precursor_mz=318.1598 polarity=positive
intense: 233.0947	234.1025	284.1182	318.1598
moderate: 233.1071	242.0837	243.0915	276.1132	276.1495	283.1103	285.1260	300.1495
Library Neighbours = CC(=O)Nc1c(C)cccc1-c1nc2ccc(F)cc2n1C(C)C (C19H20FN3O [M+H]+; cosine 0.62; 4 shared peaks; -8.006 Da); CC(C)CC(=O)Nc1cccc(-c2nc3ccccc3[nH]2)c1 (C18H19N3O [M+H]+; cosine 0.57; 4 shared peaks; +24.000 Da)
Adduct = [M+H]+
Neutral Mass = 317.1528
Candidate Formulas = C20H19N3O (-0.9 ppm), C12H23N5O3S (+1.1 ppm), C12H21ClFN7 (-1.8 ppm), C11H25ClFN3O4 (+2.4 ppm), C14H24ClF4N (-2.6 ppm); 15 CHNOPSFCl formulas within 5 ppm
Formula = C20H19N3O
Fragments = 300.1495 C20H18N3+; 285.1260 C19H15N3+; 284.1182 C19H14N3+; 283.1103 C19H13N3+; 276.1495 C18H18N3+; 276.1132 C17H14N3O+; 242.0837 C17H10N2+; 234.1025 C15H12N3+
Smiles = CC1(C)CC(=O)c2c(nn(-c3ccccc3)c2-c2cccnc2)C1
Instrument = Orbitrap ID-X, MSn scans merged into one pseudo-MS2
Collision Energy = merged NCE 20/40/60
